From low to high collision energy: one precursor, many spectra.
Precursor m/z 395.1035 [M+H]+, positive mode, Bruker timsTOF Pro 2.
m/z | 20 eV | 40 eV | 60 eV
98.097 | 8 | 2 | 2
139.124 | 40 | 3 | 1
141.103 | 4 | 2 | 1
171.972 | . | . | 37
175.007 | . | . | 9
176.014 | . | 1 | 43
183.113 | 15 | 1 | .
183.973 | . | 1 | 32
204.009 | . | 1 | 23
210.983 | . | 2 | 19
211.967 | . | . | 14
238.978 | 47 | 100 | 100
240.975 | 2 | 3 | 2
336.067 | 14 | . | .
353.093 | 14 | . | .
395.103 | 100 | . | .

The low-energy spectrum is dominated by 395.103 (C18H21Cl2N4O2+), the high-energy spectrum by 238.978 (C10H5Cl2N2O+).
Formula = C18H20Cl2N4O2
Smiles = CC(=O)NCC1CCCN(C(=O)c2cnn(-c3ccc(Cl)cc3Cl)c2)C1
